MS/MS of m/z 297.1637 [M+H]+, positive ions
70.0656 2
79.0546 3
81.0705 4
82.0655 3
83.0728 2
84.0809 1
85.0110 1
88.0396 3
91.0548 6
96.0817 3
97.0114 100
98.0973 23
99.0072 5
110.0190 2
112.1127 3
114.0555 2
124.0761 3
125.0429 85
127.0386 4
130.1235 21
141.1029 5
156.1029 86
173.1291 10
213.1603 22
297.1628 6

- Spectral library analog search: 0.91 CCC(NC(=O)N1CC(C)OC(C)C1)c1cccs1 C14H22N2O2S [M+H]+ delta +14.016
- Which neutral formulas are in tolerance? C13H18F2N6 (+1.1 ppm), C15H24N2O2S (+1.9 ppm), C11H24N2O7 (-6.5 ppm), C16H25O3P (+7.7 ppm); 22 CHNOPSFCl formulas within 10 ppm
- Provide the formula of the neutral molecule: C15H24N2O2S
- Deduce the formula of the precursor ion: C15H25N2O2S+
- Fragment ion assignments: 156.1029 C8H14NO2+; 125.0429 C7H9S+; 97.0114 C5H5S+
- Please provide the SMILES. CCC(NC(=O)N1CCC(C)C(OC)C1)c1cccs1
- Instrument: Bruker timsTOF Pro 2
- Which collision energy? 20/40/60 eV combined
- CCS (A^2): 166.1
